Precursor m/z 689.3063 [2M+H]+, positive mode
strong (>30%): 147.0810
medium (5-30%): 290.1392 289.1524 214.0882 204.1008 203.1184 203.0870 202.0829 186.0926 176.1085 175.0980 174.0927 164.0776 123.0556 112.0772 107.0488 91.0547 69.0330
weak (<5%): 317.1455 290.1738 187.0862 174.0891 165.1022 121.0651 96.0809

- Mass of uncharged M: 344.1485
- Neutral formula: C17H20N4O4
- Peak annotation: 175.0980 C9H11N4+; 147.0810 C10H11O+; 91.0547 C7H7+
- Connectivity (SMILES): COc1ccc(C2(NC(=O)c3cn(C4COCC4O)nn3)CC2)cc1
- Instrument: Bruker timsTOF Pro 2
- Energy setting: 60 eV
- Collision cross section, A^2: 257.6
